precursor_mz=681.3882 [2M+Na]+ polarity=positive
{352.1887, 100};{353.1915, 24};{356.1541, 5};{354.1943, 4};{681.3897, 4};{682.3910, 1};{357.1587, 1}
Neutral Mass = 329.1991
Formula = C20H27NO3
Instrument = Bruker timsTOF Pro 2
Collision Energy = 20/40/60 eV combined
Ccs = 269.5
